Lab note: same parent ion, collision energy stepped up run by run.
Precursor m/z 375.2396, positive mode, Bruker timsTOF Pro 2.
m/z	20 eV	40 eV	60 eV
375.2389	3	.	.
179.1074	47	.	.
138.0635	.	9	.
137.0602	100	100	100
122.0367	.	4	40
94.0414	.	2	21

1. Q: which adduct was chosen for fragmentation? [M+H]+
2. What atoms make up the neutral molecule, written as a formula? C20H30N4O3
3. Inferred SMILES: CCc1nc(CN2CCN(Cc3ccc(OC(C)C)c(OC)c3)CC2)no1
